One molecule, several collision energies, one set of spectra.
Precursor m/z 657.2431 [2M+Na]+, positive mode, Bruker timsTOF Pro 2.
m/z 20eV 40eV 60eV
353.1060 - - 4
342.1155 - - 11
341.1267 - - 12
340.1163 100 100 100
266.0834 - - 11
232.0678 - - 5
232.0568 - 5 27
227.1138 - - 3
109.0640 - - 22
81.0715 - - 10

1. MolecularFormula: C17H19NO5
2. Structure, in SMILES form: COc1cc(C(=O)NC(C)c2ccc(C)o2)cc2c1OCCO2
3. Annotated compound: 8-methoxy-N-[1-(5-methylfuran-2-yl)ethyl]-2,3-dihydro-1,4-benzodioxine-6-carboxamide
